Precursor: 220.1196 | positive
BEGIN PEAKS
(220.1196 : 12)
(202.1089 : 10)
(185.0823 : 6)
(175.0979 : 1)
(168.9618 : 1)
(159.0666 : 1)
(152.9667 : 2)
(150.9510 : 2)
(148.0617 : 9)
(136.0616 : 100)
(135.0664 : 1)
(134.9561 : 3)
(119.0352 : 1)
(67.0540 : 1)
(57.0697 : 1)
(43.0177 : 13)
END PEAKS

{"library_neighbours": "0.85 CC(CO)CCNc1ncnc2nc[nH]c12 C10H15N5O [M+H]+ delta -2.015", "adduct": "[M+H]+", "candidate_formulas": "C10H13N5O (+1.4 ppm), C10H21NS2 (+3.6 ppm), C7H14FN5O2 (-3.8 ppm)", "formula": "C10H13N5O", "fragments": "202.1089 C10H12N5+, 185.0823 C10H9N4+, 148.0617 C6H6N5+, 136.0616 C5H6N5+", "np_class": "Alkaloids > Pseudoalkaloids", "groups": "alcohol; imidazole; pyrimidine", "smiles": "CC(=CCNc1ncnc2nc[nH]c12)CO", "name": "trans-Zeatin", "reported_from": "Zea mays, Solanum lycopersicum, Arabidopsis thaliana, Agrobacterium tumefaciens and others", "instrument": "Orbitrap ID-X", "collision_energy": "30% (normalized)"}
